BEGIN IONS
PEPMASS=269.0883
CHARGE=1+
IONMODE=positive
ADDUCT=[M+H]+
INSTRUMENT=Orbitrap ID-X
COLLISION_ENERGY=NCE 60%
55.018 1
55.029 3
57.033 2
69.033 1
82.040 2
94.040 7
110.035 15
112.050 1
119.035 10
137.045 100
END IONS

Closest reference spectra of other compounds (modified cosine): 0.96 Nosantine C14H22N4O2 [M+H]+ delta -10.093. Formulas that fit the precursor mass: C10H12N4O5 (+0.9 ppm), C11H16N4S2 (-2.3 ppm), C12H22Cl2S (-3.4 ppm), C11H8N8O (-4.0 ppm), C12H19Cl2FO (+4.9 ppm); 14 CHNOPSFCl formulas within 5 ppm. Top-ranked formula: C10H12N4O5. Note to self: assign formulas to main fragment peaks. 137.045 C5H5N4O+; 119.035 C5H3N4+. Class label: Nucleosides, nucleotides, and analogues > Purine nucleosides. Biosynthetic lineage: Carbohydrates > Nucleosides. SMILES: O=c1nc[nH]c2c1ncn2C1OC(CO)C(O)C1O. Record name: inosine. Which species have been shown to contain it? Homo sapiens, Fritillaria thunbergii, Escherichia coli, among others.
